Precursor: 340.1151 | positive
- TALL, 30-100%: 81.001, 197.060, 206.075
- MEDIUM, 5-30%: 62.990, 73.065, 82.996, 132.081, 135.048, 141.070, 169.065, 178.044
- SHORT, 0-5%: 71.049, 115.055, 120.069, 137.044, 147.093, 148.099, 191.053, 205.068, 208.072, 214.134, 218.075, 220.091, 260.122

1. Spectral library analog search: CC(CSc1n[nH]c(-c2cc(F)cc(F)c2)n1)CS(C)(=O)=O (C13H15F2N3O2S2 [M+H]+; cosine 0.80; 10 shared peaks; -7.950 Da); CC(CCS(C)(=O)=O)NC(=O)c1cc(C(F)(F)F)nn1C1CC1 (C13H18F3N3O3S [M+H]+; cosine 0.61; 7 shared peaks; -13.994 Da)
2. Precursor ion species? [M+H]+
3. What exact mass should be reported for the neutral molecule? 339.1075
4. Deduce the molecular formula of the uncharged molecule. C15H21N3O2S2
5. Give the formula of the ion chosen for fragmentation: C15H22N3O2S2+
6. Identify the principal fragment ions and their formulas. 206.075 C10H12N3S+; 178.044 C8H8N3S+; 135.048 C5H11O2S+; 81.001 CH5O2S+; 62.990 CH3OS+
7. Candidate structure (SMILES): CCc1ccc(-c2nnc(SCC(C)CS(C)(=O)=O)[nH]2)cc1
8. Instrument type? Bruker timsTOF Pro 2
9. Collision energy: 40 eV
10. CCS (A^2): 179.0
